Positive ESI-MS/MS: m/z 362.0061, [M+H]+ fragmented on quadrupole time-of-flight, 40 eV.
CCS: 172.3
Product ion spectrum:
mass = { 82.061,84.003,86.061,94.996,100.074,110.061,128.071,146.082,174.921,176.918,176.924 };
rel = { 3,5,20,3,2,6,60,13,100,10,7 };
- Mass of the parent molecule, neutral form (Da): 360.9983
- Which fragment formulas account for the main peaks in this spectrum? 174.921 C5H4BrS+, 146.082 C6H12NO3+, 128.071 C6H10NO2+, 110.061 C6H8NO+, 86.061 C4H8NO+
- What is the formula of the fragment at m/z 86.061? C4H8NO+
- Hallmark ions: 100.074 = methylene-morpholinium
- Best-fit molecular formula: C13H16BrNO4S
- Substructure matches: carboxylic acid; amide; morpholine; thiophene; aryl bromide
- Structure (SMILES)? O=C(O)CC1CN(C(=O)CCc2cc(Br)cs2)CCO1
- What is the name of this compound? 2-{4-[3-(4-bromothiophen-2-yl)propanoyl]morpholin-2-yl}acetic acid
